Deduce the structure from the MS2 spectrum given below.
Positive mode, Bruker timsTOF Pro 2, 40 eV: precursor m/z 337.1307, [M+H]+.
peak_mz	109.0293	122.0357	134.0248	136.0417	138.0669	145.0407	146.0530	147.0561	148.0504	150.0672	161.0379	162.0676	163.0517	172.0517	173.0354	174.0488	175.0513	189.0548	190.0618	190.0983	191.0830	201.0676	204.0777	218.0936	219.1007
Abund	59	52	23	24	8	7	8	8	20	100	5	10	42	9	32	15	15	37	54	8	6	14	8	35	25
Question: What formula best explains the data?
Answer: C18H16N4O3
Question: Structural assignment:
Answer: CCn1cc(NC(=O)c2occc2COc2cccc(C#N)c2)cn1
Question: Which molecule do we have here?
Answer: 3-[(3-cyanophenoxy)methyl]-N-(1-ethyl-1H-pyrazol-4-yl)furan-2-carboxamide
